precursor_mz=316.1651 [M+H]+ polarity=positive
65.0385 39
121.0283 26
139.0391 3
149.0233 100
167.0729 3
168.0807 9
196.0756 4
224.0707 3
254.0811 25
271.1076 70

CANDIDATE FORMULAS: C17H21N3O3 (-1.5 ppm), C10H27ClN5O2P (-4.0 ppm), C12H24F3N3OS (-4.4 ppm); 17 CHNOPSFCl formulas within 5 ppm
FORMULA: C17H21N3O3
PRECURSOR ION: C17H22N3O3+
GROUPS: amide, tertiary amine, benzene ring
SMILES: CN(C)C(CNC(=O)c1ccc2c(c1)OCO2)c1cccn1C
INSTRUMENT: Orbitrap ID-X, MSn scans merged into one pseudo-MS2
COLLISION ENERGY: stepped or merged NCE 15/20/40/60
